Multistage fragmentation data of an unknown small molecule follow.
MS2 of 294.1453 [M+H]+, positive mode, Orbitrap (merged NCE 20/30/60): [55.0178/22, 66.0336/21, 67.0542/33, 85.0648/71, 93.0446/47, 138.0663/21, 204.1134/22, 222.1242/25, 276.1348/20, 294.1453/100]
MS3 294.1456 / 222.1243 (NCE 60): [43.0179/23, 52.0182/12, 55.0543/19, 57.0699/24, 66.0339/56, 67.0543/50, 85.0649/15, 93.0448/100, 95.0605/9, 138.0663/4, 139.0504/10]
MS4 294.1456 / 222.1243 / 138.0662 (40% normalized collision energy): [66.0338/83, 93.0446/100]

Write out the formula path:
C14H20N3O4+, minus C3H4O2 gives C11H16N3O2+, minus C5H8O gives C6H8N3O+
Formula	C14H19N3O4
Smiles	Cc1cc(C(=O)N(CCC(=O)O)CC2CCCO2)ncn1
